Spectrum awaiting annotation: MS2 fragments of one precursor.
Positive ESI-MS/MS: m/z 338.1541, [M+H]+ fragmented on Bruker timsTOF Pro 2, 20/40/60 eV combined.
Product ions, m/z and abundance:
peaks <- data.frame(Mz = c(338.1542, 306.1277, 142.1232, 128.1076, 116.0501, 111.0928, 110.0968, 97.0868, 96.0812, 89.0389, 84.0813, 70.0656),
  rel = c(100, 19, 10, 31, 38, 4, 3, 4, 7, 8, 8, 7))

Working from [M+H]+: M = 338.1541 - 1.0073 = 337.1468 Da.
Accurate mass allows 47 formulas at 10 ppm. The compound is C16H23N3O3S (+2.4 ppm, 7 rings plus double bonds).
Fragment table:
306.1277 C15H20N3O2S+, loss of methanol (CH4O)
142.1232 C8H16NO+, loss of C8H8N2O2S
128.1076 C7H14NO+, loss of C9H10N2O2S
116.0501 C8H6N+, loss of C8H18N2O3S
111.0928 C6H11N2+, loss of C10H13NO3S
96.0812 C6H10N+, loss of C10H14N2O3S
89.0389 C7H5+, loss of C9H19N3O3S
84.0813 C5H10N+, loss of C11H14N2O3S
70.0656 C4H8N+, loss of C12H16N2O3S; pyrrolinium (proline/pyrrolidine immonium)
Assigned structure COCCN1CCCC1CNS(=O)(=O)Cc1cccc(C#N)c1; molecular formula C16H23N3O3S.
